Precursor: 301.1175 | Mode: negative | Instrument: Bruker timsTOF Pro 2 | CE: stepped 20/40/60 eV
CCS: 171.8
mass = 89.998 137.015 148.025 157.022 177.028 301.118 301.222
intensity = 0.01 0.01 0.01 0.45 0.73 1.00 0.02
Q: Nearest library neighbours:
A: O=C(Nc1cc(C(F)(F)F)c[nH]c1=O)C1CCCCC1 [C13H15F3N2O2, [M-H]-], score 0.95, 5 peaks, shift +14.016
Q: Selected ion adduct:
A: [M-H]-
Q: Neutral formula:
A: C14H17F3N2O2
Q: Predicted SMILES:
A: CC1CCCC(C(=O)Nc2cc(C(F)(F)F)c[nH]c2=O)C1
